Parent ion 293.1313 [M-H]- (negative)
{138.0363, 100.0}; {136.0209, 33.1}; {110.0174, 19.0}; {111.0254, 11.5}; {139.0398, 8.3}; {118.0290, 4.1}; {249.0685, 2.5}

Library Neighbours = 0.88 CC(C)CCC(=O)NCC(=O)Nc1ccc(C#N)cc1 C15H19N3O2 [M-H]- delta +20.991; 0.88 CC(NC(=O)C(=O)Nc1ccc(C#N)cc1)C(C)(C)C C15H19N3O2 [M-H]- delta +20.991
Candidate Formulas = C15H19FN2O3 (+2.1 ppm), C8H22N8S2 (-7.8 ppm), C15H22ClF3 (+8.0 ppm), C10H22N4O4S (+8.2 ppm), C13H19ClN6 (+8.9 ppm); 25 CHNOPSFCl formulas within 10 ppm
Formula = C15H19FN2O3
Groups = amide; lactam; benzene ring; aryl fluoride
Name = N-{[3-fluoro-4-(propan-2-yloxy)phenyl]methyl}-5-oxopyrrolidine-2-carboxamide
Smiles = CC(C)Oc1ccc(CNC(=O)C2CCC(=O)N2)cc1F
Instrument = Bruker timsTOF Pro 2
Collision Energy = 60 eV
Ccs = 176.9
